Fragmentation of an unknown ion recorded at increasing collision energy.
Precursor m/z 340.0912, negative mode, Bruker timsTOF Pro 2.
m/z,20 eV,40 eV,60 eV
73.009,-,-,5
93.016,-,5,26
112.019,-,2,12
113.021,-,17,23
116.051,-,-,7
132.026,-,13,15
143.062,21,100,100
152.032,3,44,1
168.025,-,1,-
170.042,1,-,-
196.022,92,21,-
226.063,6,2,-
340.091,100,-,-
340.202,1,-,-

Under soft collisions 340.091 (C18H12F2N3O2-) leads; under hard collisions 143.062 (C9H7N2-) leads.
Question: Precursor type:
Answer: [M-H]-
Question: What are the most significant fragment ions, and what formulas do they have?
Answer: 196.022 C9H4F2NO2-; 152.032 C8H4F2N-; 143.062 C9H7N2-; 113.021 C6H3F2-
Question: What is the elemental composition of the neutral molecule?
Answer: C18H13F2N3O2
Question: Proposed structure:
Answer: O=C(CNC(=O)c1cc(F)cc(F)c1)Nc1ccc2ncccc2c1
